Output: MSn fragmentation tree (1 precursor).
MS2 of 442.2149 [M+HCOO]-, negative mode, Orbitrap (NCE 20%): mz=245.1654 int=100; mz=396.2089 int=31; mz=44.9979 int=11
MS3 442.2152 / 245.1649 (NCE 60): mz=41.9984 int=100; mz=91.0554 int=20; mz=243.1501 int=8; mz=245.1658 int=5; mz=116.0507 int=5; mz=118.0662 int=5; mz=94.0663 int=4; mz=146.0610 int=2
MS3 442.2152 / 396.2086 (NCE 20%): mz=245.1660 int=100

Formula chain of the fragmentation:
C24H29FN3O4-, minus C9H8FNO3 gives C15H21N2O-
C24H29FN3O4-, minus CH2O2 gives C23H27FN3O2-
Q: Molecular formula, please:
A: C23H28FN3O2
Q: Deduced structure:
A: Cc1ccc(CNC(=O)C2(C)CCN(C(=O)Nc3ccc(C)c(F)c3)CC2)cc1
Q: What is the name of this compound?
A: N1-(3-FLUORO-4-METHYLPHENYL)-4-METHYL-N4-[(4-METHYLPHENYL)METHYL]PIPERIDINE-1,4-DICARBOXAMIDE
